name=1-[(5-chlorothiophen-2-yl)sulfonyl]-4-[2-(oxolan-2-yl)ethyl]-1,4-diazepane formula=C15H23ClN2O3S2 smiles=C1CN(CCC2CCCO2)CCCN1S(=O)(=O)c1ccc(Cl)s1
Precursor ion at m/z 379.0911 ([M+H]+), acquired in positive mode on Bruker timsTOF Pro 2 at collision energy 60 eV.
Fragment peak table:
111.0921 <100> = C6H11N2+; 82.0651 <61> = C5H8N+; 180.9181 <59> = C4H2ClO2S2+; 113.1071 <23> = C6H13N2+; 70.0652 <20> = C4H8N+; 97.0763 <20> = C5H9N2+; 132.9516 <18>; 84.0805 <18> = C5H10N+; 104.9564 <15>; 164.9234 <13> = C4H2ClOS2+; 68.0495 <13> = C4H6N+
Collision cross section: 180.9
